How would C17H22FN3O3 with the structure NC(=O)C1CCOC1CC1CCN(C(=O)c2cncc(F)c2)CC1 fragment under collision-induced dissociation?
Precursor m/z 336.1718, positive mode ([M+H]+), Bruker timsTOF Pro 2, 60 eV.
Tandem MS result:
|m/z|Abundance|Ion|
|-----|-----|-----|
|75.011|2||
|76.019|9||
|77.040|3||
|79.055|2||
|82.066|3|C5H8N+|
|91.055|6||
|96.025|100|C5H3FN+|
|98.040|5|C5H5FN+|
|105.071|4||
|124.020|41|C6H3FNO+|
|126.036|10|C6H5FNO+|
